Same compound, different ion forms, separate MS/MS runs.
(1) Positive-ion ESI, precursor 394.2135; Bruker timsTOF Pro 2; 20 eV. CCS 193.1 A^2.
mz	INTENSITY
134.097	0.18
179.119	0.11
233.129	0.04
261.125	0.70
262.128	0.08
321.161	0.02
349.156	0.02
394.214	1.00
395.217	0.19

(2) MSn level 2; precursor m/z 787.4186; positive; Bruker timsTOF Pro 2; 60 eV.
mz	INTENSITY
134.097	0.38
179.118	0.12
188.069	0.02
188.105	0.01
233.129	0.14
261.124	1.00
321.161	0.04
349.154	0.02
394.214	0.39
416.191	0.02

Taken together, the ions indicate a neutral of 393.2062 from 394.2135 as [M+H]+, 393.2057 from 787.4186 as [2M+H]+.
- What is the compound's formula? C23H27N3O3
- Assign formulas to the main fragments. from the [M+H]+ precursor, 261.125 C14H17N2O3+; 233.129 C13H17N2O2+; 179.119 C10H15N2O+; 134.097 C9H12N+
- Proposed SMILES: CCc1ccccc1N1CC(C(=O)Nc2ccc(CC(=O)N(C)C)cc2)CC1=O
